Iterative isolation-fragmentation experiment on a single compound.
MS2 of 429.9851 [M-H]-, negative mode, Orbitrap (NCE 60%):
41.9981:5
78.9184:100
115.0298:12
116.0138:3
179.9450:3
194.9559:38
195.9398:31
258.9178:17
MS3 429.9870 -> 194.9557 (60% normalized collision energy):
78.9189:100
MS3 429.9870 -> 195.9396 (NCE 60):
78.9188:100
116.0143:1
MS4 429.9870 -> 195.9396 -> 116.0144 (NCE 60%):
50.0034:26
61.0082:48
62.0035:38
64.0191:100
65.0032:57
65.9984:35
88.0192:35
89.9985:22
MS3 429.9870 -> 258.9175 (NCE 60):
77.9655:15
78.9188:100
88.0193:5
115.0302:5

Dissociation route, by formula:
C18H13BrN3O3S- -(C11H9NO)-> C7H4BrN2O2S-
{"formula": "C18H14BrN3O3S", "smiles": "Cc1cccc2c(CC(=O)NS(=O)(=O)c3cc(Br)cc(C#N)c3)c[nH]c12"}
